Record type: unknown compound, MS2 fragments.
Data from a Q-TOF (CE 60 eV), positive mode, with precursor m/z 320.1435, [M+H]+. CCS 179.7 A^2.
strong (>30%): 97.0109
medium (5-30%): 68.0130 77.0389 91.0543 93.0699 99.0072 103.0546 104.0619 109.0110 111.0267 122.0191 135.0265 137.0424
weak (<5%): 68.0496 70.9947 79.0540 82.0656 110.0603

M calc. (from [M+H]+): 320.1435 - 1.0073 = 319.1362 Da
The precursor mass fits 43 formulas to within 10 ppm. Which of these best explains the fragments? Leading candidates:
C13H22FN3O3S -1.2 ppm, 100%
C16H21N3O2S +2.4 ppm, 100%
C14H26NO3PS -2.8 ppm, 100%
C9H18FN9OS +7.3 ppm, 98%
Tied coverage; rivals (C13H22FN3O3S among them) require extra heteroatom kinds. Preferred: C16H21N3O2S, +2.4 ppm, RDBE 8.
Top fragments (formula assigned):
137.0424 C8H9S+, loss of C8H13N3O2
135.0265 C8H7S+, loss of C8H15N3O2
122.0191 C7H6S+, loss of C9H16N3O2
111.0267 C6H7S+, loss of C10H15N3O2
109.0110 C6H5S+, loss of C10H17N3O2
97.0109 C5H5S+, loss of C11H17N3O2
68.0130 C3H2NO+, loss of C13H20N2OS
Correct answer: CC(C)c1cc(NC(=O)CN2CCCC2c2cccs2)on1 with formula C16H21N3O2S
